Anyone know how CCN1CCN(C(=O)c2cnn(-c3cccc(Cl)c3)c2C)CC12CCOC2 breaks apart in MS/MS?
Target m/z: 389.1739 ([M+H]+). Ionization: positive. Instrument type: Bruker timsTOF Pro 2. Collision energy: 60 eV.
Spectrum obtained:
111.000 = 7 C6H4Cl+, 123.000 = 2, 128.050 = 3, 150.011 = 10, 152.027 = 13, 155.061 = 9 C10H7N2+, 156.069 = 11 C10H8N2+, 164.027 = 10, 167.038 = 4, 179.010 = 5, 184.064 = 9, 190.029 = 2, 191.038 = 5 C10H8ClN2+, 193.018 = 3, 219.033 = 100 C11H8ClN2O+
